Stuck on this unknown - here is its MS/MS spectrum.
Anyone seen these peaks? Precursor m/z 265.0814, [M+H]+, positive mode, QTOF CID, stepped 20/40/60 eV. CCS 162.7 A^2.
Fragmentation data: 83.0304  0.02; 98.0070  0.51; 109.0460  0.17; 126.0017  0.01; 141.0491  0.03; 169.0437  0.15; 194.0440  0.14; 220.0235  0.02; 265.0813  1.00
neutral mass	264.0733
formula	C13H13FN2OS
rdbe	8
smiles	CCNC(=O)c1cnc(Cc2ccc(F)cc2)s1
name	N-ethyl-2-[(4-fluorophenyl)methyl]-1,3-thiazole-5-carboxamide
